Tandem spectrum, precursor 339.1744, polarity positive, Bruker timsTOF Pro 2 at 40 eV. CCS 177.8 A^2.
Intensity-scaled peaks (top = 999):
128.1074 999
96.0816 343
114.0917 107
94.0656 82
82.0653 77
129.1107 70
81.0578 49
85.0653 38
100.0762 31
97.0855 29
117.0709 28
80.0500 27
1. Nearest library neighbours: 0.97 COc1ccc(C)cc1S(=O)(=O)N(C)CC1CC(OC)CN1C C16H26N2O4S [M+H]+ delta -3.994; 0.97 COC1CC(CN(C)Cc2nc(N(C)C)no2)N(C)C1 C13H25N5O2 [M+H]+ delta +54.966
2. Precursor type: [M+H]+
3. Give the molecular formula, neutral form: C17H26N2O3S
4. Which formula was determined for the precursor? C17H27N2O3S+
5. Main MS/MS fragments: 128.1074 C7H14NO+, 114.0917 C6H12NO+, 96.0816 C6H10N+
6. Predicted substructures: methoxy, tertiary amine, sulfonamide, benzene ring, pyrrolidine
7. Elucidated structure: COC1CC(CN(C)S(=O)(=O)c2ccc3c(c2)CCC3)N(C)C1
